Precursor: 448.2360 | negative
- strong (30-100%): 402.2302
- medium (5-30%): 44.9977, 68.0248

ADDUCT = [M+HCOO]-
FORMULA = C24H29N5O
FRAGMENTS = 402.2302 C24H28N5O-; 68.0248 C2H2N3-
SMILES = C(c1ccccc1C(=O)NCC(c1ccccc1)N1CCC(C)CC1)n1cncn1
INSTRUMENT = Orbitrap ID-X
COLLISION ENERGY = 15% (normalized)
